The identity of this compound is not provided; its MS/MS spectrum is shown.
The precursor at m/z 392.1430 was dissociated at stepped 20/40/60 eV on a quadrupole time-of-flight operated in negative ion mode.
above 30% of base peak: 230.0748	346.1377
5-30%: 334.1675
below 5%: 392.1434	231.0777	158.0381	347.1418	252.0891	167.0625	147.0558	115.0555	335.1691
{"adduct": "[M+HCOO]-", "neutral_mass": "347.1445", "precursor_ion": "C19H20F2N3O4-", "fragments": "346.1377 C18H18F2N3O2-, 230.0748 C9H10F2N3O2-", "neutral_losses": "CH2O2 (formic acid from the adduct) to 346.1377", "formula": "C18H19F2N3O2", "rdbe": "10", "groups": "urea, benzene ring, pyridine", "smiles": "O=C(NCc1ccnc(OCC(F)F)c1)NC1Cc2ccccc2C1", "name": "1-{[2-(2,2-difluoroethoxy)pyridin-4-yl]methyl}-3-(2,3-dihydro-1H-inden-2-yl)urea"}
